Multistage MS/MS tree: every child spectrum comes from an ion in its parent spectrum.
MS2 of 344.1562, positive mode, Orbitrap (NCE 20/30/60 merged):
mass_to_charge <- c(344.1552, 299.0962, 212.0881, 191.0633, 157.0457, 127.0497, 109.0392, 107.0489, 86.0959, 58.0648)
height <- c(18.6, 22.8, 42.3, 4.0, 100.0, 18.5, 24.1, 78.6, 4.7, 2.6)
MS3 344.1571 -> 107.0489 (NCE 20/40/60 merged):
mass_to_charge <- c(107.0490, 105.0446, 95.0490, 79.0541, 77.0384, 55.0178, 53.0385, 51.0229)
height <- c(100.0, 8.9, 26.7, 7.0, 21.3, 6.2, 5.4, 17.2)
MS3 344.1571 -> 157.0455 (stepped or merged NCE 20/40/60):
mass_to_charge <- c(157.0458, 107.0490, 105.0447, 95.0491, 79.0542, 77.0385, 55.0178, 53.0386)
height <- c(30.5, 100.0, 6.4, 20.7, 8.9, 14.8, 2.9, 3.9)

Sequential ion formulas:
C19H20F2N3O+ -(C12H13F2N3)-> C7H7O+
C19H20F2N3O+ -(C11H13N3)-> C8H7F2O+
What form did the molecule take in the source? [M+H]+
Q: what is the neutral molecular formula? C19H19F2N3O
2D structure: Cc1nc2ccccc2n1C1CN(Cc2ccc(OC(F)F)cc2)C1
